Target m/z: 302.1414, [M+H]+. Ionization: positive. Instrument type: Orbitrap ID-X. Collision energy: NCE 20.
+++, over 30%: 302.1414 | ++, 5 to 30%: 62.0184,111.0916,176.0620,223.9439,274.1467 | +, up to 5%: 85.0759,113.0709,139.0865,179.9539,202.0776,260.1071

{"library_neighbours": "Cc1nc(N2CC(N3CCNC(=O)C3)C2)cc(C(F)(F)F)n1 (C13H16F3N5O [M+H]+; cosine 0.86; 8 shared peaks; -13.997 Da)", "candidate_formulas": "C9H24ClN5O2S (+0.7 ppm), C15H16FN5O (+0.8 ppm), C11H21F2NO6 (+1.4 ppm), C15H24FNS2 (+2.3 ppm); 12 CHNOPSFCl formulas within 5 ppm", "formula": "C15H16FN5O", "smiles": "C1C(N2CCNC(=O)C2)CN1c1ncnc2ccc(F)cc12"}
